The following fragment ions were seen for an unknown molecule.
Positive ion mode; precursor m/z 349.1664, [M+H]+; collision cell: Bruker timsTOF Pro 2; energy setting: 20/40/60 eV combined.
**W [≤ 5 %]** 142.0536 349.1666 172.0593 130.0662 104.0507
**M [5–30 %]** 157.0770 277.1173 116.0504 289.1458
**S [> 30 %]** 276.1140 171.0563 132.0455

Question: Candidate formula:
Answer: C20H20N4O2
Question: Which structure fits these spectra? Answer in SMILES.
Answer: CC(=O)N(C)Cc1ccccc1NC(=O)c1ccn(-c2ccccc2)n1
